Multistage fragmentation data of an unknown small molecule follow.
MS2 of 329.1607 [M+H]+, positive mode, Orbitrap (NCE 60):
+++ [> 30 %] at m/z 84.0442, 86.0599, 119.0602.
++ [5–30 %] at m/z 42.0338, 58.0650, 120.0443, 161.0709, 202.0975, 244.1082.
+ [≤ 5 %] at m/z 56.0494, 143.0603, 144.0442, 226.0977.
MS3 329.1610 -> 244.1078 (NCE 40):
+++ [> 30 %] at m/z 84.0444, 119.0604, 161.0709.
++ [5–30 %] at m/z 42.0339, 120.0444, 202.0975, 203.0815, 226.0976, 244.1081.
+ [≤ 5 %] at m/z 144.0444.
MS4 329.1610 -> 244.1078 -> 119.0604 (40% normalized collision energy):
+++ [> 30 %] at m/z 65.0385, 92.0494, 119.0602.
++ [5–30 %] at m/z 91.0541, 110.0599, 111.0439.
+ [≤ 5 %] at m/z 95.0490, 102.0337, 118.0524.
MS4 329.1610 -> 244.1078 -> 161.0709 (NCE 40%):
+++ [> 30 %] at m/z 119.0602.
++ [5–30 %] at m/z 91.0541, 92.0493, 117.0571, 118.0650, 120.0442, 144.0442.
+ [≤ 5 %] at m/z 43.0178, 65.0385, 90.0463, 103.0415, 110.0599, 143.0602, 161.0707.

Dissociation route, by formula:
C17H21N4O3+ -(C4H7NO)-> C13H14N3O2+ -(C4H5NO)-> C9H9N2O+
Chemical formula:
C17H20N4O3
What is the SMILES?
Cc1cc(=O)nc(-c2ccc(NC(=O)CC3COCCN3)cc2)[nH]1
